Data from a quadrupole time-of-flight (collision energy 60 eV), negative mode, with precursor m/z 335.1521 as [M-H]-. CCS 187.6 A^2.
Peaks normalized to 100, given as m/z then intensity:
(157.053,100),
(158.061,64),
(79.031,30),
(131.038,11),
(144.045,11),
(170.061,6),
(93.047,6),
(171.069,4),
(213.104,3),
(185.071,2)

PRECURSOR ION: C19H19N4O2-
FORMULA: C19H20N4O2
RDBE: 12
SMILES: n1cc(C(=O)N2CCC(c3c[nH]c4ccc(OC)cc34)CC2)ccn1
